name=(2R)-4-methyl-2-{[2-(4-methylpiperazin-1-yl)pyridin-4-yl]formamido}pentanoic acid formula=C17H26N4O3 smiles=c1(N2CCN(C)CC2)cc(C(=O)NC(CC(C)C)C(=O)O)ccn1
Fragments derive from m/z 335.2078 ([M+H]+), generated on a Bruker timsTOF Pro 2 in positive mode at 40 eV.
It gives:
[
120.069  0.08 = C7H8N2+
149.072  0.08 = C8H9N2O+
164.083  0.19 = C8H10N3O+
176.083  0.09 = C9H10N3O+
204.150  0.12 = C12H18N3+
232.145  1.00 = C13H18N3O+
234.160  0.26 = C13H20N3O+
278.150  0.21 = C14H20N3O3+
]
CCS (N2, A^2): 191.7
